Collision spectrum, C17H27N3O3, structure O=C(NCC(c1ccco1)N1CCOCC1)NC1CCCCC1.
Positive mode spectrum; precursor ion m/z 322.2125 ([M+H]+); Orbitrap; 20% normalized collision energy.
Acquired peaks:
mz            INTENSITY (%) Ion
=========================================
88.075        2             C4H10NO+
110.060       73            C6H8NO+
153.066       7             C7H9N2O2+
171.080       8
223.108       4             C11H15N2O3+
235.144       100           C13H19N2O2+
322.212       26            C17H28N3O3+
